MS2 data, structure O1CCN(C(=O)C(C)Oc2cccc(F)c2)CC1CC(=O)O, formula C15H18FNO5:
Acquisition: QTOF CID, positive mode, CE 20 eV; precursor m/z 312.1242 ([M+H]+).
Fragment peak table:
idx, M/Z, Relative, label
1, 139.056, 100, C8H8FO+
2, 312.125, 85, C15H19FNO5+
3, 128.071, 81, C6H10NO2+
4, 252.104, 57, C13H15FNO3+
5, 146.082, 27, C6H12NO3+
6, 172.098, 26, C8H14NO3+
7, 201.100, 17, C9H15NO4+
8, 266.120, 17, C14H17FNO3+
9, 200.092, 15, 
10, 140.071, 15, 
11, 182.082, 15, C9H12NO3+
12, 86.061, 10, C4H8NO+
13, 294.114, 10, C15H17FNO4+
14, 145.074, 7, C6H11NO3+
15, 110.060, 5, C6H8NO+
16, 144.066, 4, C6H10NO3+
CCS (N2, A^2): 168.5
